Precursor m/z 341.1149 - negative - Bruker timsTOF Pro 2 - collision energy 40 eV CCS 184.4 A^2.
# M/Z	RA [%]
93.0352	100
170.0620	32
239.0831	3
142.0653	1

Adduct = [M-H]-
Candidate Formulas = C18H18N2O5 (+1.8 ppm), C14H24ClFO6 (-6.9 ppm), C13H22Cl2F2N4 (+9.4 ppm), C15H19F5O3 (-9.5 ppm); 76 CHNOPSFCl formulas within 10 ppm
Formula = C18H18N2O5
Fragments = 239.0831 C14H11N2O2-; 170.0620 C11H8NO-; 93.0352 C6H5O-
Groups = carboxylic acid; amide; benzene ring; pyridine; morpholine
Smiles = c1ccccc1Oc1ccc(C(=O)N2CCOCC2CC(=O)O)cn1
